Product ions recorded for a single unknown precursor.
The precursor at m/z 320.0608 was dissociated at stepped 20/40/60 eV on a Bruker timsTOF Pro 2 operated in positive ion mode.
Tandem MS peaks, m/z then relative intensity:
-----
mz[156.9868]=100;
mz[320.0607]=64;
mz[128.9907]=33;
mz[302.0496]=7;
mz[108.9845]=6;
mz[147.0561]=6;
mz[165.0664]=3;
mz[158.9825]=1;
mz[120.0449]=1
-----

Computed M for [M+H]+: 320.0608 - 1.0073 = 319.0535
Mass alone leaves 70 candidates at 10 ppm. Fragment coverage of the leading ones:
C12H12ClF2N3O3 0.0 ppm, 100%
C11H12F2N3O4P +0.5 ppm, 100%
C15H11ClFN3O2 +3.6 ppm, 100%
C14H11FN3O3P +4.1 ppm, 100%
C10H11F2N5O3S -4.8 ppm, 100%
Same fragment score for C15H11ClFN3O2 and C12H12ClF2N3O3; reported formula C15H11ClFN3O2 (error +3.6 ppm, RDBE 11).
Interpretation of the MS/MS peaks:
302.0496 C15H10ClFN3O+, loss of water (H2O)
156.9868 C7H3ClFO+, loss of C8H9N3O
128.9907 C6H3ClF+, loss of C9H9N3O2
108.9845 C6H2Cl+, loss of C9H10FN3O2
Cleaved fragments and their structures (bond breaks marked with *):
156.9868 *C(=O)c1ccc(F)cc1Cl
128.9907 *c1ccc(F)cc1Cl
108.9845 *c1ccc(*)c(Cl)c1
Assigned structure Cc1oc2ncnc(NC(=O)c3ccc(F)cc3Cl)c2c1C; molecular formula C15H11ClFN3O2.
